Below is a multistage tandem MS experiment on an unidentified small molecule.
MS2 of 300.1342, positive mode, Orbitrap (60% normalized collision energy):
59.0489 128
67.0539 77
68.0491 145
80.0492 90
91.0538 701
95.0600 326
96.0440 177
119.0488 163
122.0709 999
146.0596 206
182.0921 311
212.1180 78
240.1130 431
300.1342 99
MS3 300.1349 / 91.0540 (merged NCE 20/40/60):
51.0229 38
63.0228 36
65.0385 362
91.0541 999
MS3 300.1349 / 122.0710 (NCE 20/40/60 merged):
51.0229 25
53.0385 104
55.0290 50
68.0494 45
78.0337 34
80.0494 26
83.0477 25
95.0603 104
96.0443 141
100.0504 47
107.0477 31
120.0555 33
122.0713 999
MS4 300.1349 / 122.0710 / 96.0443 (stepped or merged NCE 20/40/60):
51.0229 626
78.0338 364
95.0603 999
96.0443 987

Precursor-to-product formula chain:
C16H18N3O3+, minus C9H11N3O3 gives C7H7+
C16H18N3O3+, minus C10H10O3 gives C6H8N3+
Which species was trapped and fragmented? [M+H]+. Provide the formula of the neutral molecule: C16H17N3O3. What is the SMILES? COC(=O)C1CCn2c(nnc2C2Cc3ccccc3O2)C1.
